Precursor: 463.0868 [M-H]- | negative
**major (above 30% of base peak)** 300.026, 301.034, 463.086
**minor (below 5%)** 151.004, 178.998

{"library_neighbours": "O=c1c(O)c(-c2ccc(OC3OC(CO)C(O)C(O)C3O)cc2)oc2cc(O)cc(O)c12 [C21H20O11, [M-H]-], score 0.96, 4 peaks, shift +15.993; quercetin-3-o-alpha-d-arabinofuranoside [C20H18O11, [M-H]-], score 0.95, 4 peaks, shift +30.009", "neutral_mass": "464.0955", "formula": "C21H20O12", "neutral_losses": "C6H10O5 (an anhydrohexose) to 301.034", "class": "Flavonoid glycosides", "smiles": "O=c1c(OC2OC(CO)C(O)C(O)C2O)c(-c2ccc(O)c(O)c2)oc2cc(O)cc(O)c12", "instrument": "Orbitrap ID-X", "collision_energy": "NCE 20"}
